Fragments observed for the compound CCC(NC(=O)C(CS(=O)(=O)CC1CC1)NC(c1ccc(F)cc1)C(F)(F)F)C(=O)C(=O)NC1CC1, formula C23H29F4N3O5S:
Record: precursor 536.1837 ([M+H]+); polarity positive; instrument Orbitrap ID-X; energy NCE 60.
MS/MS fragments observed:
strong (>30%): 177.032 [C8H5F4+] 55.054 [C4H7+] 58.065 [C3H8N+] 127.035
medium (5-30%): 88.075 [C4H10NO+] 98.060 [C5H8NO+]
weak (<5%): 69.033 [C4H5O+] 70.065 [C4H8N+]
